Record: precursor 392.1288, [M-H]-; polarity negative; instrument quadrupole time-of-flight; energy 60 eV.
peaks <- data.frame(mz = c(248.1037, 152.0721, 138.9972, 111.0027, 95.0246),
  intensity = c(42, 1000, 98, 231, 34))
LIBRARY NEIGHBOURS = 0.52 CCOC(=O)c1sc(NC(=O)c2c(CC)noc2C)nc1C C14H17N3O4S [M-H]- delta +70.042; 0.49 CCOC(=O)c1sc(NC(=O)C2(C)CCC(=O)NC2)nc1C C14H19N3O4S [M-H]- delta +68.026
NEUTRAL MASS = 393.1358
FORMULA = C18H23N3O5S
SMILES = CCOC(=O)c1sc(NC(=O)C(C)N2C(=O)C3CCCCC3C2=O)nc1C
